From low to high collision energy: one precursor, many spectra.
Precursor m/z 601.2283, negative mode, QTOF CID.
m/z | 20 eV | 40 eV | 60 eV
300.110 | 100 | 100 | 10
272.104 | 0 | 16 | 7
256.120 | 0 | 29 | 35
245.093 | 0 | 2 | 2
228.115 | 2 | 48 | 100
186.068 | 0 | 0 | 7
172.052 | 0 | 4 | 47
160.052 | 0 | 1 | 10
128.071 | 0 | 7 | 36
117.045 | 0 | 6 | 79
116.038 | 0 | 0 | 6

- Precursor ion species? [2M-H]-
- Assign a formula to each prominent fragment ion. 300.110 C14H14N5O3-; 256.120 C13H14N5O-; 128.071 C6H10NO2-
- What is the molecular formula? C14H15N5O3
- Putative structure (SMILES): O=C(O)C1CCCN(C(=O)c2ccc(-n3cnnn3)cc2)C1
- Name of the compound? 1-[4-(1H-1,2,3,4-tetrazol-1-yl)benzoyl]piperidine-3-carboxylic acid
